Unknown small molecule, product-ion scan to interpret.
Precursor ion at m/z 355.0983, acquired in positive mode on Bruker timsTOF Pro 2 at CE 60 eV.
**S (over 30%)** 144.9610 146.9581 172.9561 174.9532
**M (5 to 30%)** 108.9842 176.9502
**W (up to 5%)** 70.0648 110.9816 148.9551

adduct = [M+H]+
formula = C17H20Cl2N2O2
smiles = O=C(NC1CCCC1)C1CCCN1C(=O)c1cc(Cl)ccc1Cl
